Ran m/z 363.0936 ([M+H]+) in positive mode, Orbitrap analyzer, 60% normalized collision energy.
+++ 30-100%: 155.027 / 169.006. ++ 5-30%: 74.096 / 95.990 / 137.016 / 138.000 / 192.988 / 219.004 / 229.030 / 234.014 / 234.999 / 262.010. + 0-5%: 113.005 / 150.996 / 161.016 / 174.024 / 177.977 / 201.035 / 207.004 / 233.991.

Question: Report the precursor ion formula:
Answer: C16H19N4O2S2+
Question: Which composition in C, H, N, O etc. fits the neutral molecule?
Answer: C16H18N4O2S2
Question: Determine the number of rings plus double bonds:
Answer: 10
Question: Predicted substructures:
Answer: amide, thiophene, thiazole
Question: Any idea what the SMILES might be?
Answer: CCN(CC)C(=O)Cn1nc(-c2cccs2)c2sc(C)nc2c1=O
